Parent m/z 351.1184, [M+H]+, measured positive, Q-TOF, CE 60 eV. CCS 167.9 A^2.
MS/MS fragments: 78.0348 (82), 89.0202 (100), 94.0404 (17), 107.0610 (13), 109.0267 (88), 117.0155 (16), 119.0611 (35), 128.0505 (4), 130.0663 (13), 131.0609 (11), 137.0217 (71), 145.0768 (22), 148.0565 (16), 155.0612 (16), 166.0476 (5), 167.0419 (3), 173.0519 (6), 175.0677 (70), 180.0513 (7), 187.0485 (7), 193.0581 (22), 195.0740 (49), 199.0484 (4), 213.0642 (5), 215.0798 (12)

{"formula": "C15H13F3N6O", "groups": "aniline nitrogen, pyridine, pyrrolidine, imidazole, trifluoromethyl", "smiles": "FC(F)(F)C1(c2nc(-c3ncc[nH]3)no2)CCN(c2ccccn2)C1"}
